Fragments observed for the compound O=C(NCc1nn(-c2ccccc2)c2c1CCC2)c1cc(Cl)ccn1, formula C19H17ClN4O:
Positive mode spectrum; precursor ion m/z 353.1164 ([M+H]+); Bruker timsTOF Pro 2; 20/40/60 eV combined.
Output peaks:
strong (>30%): 197.108 [C13H13N2+]
medium (5-30%): 353.116 [C19H18ClN4O+] 156.081 77.039 [C6H5+] 117.058
weak (<5%): 130.066 170.095 169.079
CCS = 186.8
